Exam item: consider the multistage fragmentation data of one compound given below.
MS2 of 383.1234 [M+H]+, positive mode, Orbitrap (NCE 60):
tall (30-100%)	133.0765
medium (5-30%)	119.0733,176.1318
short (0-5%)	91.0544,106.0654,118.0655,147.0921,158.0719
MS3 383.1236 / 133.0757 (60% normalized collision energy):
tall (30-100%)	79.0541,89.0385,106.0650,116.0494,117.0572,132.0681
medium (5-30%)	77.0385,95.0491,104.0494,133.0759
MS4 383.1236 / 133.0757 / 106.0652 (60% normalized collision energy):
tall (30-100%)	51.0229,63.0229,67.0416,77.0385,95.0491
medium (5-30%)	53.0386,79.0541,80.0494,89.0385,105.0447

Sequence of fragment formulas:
C18H21F2N2O3S+, minus C10H12F2O3S gives C8H9N2+, minus CHN gives C7H8N+
Question: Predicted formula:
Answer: C18H20F2N2O3S
Question: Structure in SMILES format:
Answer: CCCN1Cc2cccc(NS(=O)(=O)c3ccccc3OC(F)F)c2C1
